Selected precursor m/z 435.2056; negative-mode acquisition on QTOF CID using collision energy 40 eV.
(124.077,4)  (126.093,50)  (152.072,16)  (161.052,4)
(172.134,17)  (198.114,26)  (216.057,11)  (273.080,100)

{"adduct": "[M+HCOO]-", "formula": "C20H27FN4O3", "smiles": "CCOC1CC(O)(CNC(=O)NCc2ccc(-n3ccnc3)c(F)c2)C1(C)C"}
